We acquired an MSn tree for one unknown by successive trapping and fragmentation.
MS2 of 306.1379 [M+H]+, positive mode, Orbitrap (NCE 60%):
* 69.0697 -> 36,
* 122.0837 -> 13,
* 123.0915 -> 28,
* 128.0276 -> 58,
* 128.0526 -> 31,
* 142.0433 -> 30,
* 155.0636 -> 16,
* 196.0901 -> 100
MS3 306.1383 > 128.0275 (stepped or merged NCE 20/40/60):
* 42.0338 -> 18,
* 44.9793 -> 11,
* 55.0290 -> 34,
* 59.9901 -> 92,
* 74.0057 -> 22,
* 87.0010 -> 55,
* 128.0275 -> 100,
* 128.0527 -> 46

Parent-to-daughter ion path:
C14H20N5OS+ -(C10H14N2O)-> C4H6N3S+
1. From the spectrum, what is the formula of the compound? C14H19N5OS
2. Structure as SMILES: Cc1ccc(OCC2CCN(c3nc(C)ns3)CC2)nn1
